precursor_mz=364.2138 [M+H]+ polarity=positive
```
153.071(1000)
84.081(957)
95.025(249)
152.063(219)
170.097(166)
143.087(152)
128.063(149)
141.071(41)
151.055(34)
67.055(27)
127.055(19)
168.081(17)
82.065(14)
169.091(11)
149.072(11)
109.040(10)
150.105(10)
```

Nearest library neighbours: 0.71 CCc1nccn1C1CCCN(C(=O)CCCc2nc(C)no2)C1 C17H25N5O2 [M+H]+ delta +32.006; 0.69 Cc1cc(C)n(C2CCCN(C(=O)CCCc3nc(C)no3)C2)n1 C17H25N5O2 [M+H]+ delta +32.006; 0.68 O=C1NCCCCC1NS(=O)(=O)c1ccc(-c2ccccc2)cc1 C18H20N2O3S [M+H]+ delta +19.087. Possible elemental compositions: C18H26FN5O2 (-1.5 ppm), C21H25N5O (+1.7 ppm), C17H30FNO6 (+2.2 ppm), C10H28ClF2N9O (-2.2 ppm), C21H33NS2 (+3.0 ppm); 31 CHNOPSFCl formulas within 10 ppm. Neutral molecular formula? C21H25N5O. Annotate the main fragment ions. 153.071 C12H9+; 95.025 C4H3N2O+; 84.081 C5H10N+. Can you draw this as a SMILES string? NCC(NC(=O)c1ccn(C2CCCNC2)n1)c1ccc2ccccc2c1. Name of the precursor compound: N-[2-amino-1-(naphthalen-2-yl)ethyl]-1-(piperidin-3-yl)-1H-pyrazole-3-carboxamide. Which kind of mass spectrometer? Bruker timsTOF Pro 2. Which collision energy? 60 eV. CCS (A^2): 193.8.
